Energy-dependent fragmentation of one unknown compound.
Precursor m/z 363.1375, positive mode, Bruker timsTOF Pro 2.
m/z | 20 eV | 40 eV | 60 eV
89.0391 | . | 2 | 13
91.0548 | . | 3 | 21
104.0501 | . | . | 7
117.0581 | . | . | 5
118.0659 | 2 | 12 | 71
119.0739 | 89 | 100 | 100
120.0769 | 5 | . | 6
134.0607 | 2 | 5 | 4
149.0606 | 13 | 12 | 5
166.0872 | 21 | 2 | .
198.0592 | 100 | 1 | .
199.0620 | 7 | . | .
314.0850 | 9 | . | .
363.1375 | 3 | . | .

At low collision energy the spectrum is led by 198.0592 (C9H12NO2S+); at high energy, 119.0739 (C8H9N+) takes over.
How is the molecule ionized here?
[M+H]+
Fragment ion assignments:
198.0592 C9H12NO2S+; 166.0872 C9H12NO2+; 149.0606 C9H9O2+; 119.0739 C8H9N+; 118.0659 C8H8N+; 91.0548 C7H7+; 89.0391 C7H5+
What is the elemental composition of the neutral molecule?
C18H22N2O4S
Tentative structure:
COCc1cccc(C(=O)NC(C)c2ccccc2NS(C)(=O)=O)c1
